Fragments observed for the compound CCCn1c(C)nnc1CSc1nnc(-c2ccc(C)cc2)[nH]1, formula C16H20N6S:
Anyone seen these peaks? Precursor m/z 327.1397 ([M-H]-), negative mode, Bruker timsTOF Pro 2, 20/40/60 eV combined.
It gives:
- STRONG: 189.036; 327.140
- MEDIUM: 161.031
